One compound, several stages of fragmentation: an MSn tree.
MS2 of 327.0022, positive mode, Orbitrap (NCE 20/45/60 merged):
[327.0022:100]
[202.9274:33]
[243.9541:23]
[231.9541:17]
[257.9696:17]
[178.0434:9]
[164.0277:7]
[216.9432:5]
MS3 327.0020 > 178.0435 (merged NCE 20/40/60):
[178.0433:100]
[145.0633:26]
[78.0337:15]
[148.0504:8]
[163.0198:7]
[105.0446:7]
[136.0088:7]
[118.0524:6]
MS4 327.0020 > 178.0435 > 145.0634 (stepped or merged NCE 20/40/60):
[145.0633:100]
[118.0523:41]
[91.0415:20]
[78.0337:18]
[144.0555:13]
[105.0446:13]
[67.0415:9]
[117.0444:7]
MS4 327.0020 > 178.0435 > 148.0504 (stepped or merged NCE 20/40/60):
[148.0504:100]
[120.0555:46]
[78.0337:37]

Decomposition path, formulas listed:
C10H12BrN6S+ -(C2H4BrN3)-> C8H8N3S+ -(HS)-> C8H7N3+
adduct: [M+H]+
formula: C10H11BrN6S
smiles: C1C(n2nccn2)CN1c1nc(SC)ncc1Br
